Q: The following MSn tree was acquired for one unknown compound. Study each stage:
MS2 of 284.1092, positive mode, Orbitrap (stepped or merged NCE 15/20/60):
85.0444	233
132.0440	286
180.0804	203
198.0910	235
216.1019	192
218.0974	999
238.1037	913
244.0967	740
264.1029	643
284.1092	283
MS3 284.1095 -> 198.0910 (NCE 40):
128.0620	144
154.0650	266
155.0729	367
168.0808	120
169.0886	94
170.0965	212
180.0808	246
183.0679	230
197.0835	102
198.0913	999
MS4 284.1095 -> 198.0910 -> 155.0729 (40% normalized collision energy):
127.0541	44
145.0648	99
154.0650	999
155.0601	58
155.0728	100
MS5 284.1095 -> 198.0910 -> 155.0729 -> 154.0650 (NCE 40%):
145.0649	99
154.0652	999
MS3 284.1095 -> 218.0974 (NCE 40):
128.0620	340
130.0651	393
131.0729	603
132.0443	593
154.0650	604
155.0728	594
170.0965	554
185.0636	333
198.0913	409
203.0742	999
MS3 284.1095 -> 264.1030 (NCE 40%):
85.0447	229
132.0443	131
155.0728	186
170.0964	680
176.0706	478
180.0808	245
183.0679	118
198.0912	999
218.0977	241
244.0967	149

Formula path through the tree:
C14H16F2NO3+ -(CH4F2O2)-> C13H12NO+ -(C2H3O)-> C11H9N+ -(H)-> C11H8N+
C14H16F2NO3+ -(CH3FO2)-> C13H13FNO+
C14H16F2NO3+ -(FH)-> C14H15FNO3+
Name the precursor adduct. [M+H]+. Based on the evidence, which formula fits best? C14H15F2NO3. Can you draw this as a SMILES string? CC(F)(F)C1(C(=O)Nc2cccc(CC(=O)O)c2)CC1.
